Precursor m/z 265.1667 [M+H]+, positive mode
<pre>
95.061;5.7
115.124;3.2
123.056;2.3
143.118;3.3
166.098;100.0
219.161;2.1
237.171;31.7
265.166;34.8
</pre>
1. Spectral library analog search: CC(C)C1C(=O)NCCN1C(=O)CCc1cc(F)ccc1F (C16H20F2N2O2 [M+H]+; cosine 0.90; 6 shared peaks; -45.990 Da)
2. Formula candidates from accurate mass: C13H20N4O2 (+3.0 ppm), C11H25N2O3P (-3.2 ppm), C12H25ClN2O2 (-3.9 ppm), C13H28OS2 (+4.8 ppm), C10H24N4O2S (-9.7 ppm); 8 CHNOPSFCl formulas within 10 ppm
3. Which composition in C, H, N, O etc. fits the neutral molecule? C13H20N4O2
4. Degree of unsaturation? 6
5. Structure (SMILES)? CCCC1C(=O)NCCN1C(=O)Cc1cnn(C)c1
6. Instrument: Bruker timsTOF Pro 2
7. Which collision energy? 20 eV
8. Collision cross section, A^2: 168.2
